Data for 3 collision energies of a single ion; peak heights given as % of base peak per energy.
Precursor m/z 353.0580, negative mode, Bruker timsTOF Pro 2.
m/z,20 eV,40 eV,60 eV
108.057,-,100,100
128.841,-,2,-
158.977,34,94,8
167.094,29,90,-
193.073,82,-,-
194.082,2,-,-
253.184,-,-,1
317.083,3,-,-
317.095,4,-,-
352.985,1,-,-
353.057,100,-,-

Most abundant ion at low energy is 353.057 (C15H15Cl2N4O2-); at high energy it is 108.057 (C5H6N3-).
Ionization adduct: [M-H]-
Formula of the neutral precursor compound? C15H16Cl2N4O2
Structure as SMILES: O1C(CNC(=O)Cc2c(Cl)cccc2Cl)CCC1c1ncn[nH]1
Which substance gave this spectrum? 2-(2,6-dichlorophenyl)-N-{[(2R,5S)-5-(1H-1,2,4-triazol-5-yl)oxolan-2-yl]methyl}acetamide
